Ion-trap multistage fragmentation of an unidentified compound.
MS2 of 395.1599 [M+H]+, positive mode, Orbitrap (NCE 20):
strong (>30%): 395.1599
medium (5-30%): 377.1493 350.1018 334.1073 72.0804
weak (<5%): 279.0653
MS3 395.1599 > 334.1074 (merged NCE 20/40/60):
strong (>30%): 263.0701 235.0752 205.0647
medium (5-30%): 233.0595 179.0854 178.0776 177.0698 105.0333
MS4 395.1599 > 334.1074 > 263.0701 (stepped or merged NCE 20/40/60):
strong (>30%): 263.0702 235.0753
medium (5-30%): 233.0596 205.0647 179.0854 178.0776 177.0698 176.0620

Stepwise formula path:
C22H23N2O5+ -(C2H7NO)-> C20H16NO4+ -(C3H5NO)-> C17H11O3+
- Assigned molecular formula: C22H22N2O5
- Connectivity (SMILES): CN(C)CCN1C(=O)C(=O)C(=C(O)c2ccccc2)C1c1ccc2c(c1)OCO2
